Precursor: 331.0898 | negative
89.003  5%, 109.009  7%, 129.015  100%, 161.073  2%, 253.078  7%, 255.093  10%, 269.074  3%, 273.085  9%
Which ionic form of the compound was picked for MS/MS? [M-H]-
Write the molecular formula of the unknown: C17H14F2N2O3
Functional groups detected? amide, lactam, benzene ring, aryl fluoride
Canonical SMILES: O=C(COc1cc(F)ccc1F)Nc1ccc2c(c1)CCC(=O)N2
Instrument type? Bruker timsTOF Pro 2
Energy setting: 40 eV
Collision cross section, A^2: 192.0
